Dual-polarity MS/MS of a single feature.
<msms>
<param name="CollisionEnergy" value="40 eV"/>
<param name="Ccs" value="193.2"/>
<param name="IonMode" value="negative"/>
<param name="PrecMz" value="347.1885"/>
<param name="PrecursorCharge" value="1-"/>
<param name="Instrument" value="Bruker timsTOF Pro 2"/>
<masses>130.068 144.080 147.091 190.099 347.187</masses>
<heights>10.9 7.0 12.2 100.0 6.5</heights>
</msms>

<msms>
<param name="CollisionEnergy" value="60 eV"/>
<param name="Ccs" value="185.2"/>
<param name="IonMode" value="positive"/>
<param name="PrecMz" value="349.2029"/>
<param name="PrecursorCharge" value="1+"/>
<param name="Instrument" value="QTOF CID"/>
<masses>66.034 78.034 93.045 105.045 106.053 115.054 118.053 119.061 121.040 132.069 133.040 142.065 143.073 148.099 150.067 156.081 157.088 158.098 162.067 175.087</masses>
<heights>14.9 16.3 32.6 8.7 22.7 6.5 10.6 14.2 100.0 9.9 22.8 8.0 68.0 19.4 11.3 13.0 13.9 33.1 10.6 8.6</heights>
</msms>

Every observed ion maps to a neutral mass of 348.1958 from 347.1885 as [M-H]-, 348.1956 from 349.2029 as [M+H]+.
{"formula": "C21H24N4O", "fragments": "from the [M+H]+ precursor, 158.098 C11H12N+; 143.073 C10H9N+; 133.040 C7H5N2O+; 121.040 C6H5N2O+; 93.045 C5H5N2+", "smiles": "Cc1cccc2[nH]cc(CCNC(=O)c3ccc(NCC4CC4)nc3)c12"}
